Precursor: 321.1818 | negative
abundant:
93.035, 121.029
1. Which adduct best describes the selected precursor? [M-H]-
2. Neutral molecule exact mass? 322.1893
3. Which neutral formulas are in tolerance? C17H26N2O4 (-0.6 ppm), C18H22N6 (-4.7 ppm), C15H31O5P (-5.7 ppm), C16H31ClO4 (-6.2 ppm); 23 CHNOPSFCl formulas within 10 ppm
4. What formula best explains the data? C17H26N2O4
5. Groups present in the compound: phenol, methoxy, urea, benzene ring
6. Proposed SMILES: COc1cc(CCNC(=O)N2CCCC(OC)CC2)ccc1O
7. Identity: N-[2-(4-hydroxy-3-methoxyphenyl)ethyl]-4-methoxyazepane-1-carboxamide
8. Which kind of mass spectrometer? Bruker timsTOF Pro 2
9. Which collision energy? 60 eV
10. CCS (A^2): 175.3
